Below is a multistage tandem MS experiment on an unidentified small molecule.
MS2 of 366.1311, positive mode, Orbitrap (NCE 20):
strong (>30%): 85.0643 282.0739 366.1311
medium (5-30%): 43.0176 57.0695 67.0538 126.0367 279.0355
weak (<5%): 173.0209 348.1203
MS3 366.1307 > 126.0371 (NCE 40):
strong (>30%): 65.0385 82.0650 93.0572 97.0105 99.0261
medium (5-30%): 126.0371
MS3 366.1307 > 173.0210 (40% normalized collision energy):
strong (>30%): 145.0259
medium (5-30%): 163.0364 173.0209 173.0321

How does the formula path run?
C19H19F3NO3+ -(C11H15NO2)-> C8H4F3O+
Q: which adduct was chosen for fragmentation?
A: [M+H]+
Q: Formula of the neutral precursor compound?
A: C19H18F3NO3
Q: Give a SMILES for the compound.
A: C(Oc1ccc(NC(=O)c2cccc(C(F)(F)F)c2)cc1)C1CCCO1
